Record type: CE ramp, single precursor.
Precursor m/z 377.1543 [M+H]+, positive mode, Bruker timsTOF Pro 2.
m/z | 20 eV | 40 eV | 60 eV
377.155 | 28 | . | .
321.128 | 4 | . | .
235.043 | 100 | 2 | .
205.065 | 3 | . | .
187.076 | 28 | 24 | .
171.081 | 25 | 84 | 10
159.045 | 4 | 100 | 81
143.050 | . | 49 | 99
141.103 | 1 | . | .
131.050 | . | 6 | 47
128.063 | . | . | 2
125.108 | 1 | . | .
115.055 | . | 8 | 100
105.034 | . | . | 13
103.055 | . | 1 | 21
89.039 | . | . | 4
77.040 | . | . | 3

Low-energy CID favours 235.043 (C12H11O3S+), whereas high-energy CID favours 115.055 (C9H7+).
formula: C19H24N2O4S
smiles: O(CC)c1ccc(S(=O)(=O)NC2CCN(C(=O)CC)C2)c2ccccc12
